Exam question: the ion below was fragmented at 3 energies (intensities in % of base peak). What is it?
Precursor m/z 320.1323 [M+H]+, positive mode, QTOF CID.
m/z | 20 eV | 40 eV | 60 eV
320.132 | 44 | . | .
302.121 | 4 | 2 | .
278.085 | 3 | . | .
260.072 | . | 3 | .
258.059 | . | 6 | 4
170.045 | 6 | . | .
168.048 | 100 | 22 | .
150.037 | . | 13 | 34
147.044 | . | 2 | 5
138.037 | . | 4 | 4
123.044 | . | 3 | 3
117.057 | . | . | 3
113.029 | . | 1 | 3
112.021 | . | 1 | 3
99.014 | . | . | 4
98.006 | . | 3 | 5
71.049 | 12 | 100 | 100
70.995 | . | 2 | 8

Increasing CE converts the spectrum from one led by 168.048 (C8H10NOS+) to one led by 71.049 (C4H7O+).
Major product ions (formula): 168.048 C8H10NOS+, 150.037 C8H8NS+, 71.049 C4H7O+. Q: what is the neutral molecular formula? C17H21NO3S. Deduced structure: CCCOc1ccc(OCc2csc(C3CCCO3)n2)cc1.
